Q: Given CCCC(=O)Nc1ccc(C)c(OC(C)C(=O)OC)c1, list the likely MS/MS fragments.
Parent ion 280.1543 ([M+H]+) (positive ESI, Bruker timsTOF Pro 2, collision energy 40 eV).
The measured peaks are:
- high, 30-100%: 106.066; 150.092
- mid, 5-30%: 77.039; 79.055; 105.070; 107.050; 117.058; 122.061; 122.097; 123.068; 124.076; 132.082; 133.066; 176.108
- low, 0-5%: 94.065; 135.068
Ion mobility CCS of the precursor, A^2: 165.0
